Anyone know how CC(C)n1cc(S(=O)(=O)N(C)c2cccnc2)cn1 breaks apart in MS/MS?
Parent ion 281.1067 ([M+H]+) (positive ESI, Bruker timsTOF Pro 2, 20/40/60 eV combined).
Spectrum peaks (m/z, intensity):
79.042|15; 80.049|5; 107.061|100; 239.060|2; 281.107|59
Ion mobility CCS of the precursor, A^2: 167.1
